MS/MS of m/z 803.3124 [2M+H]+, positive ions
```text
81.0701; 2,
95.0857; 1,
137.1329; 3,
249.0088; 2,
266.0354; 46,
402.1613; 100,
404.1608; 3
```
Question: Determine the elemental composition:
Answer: C19H23N5O3S
Question: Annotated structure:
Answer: O=C(NC1CCCCC12CCCC2)c1ccc2c(c1)S(=O)(=O)Nc1ncnn1-2
Question: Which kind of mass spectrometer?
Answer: Bruker timsTOF Pro 2
Question: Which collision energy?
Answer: 20/40/60 eV combined
Question: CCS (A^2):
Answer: 278.7
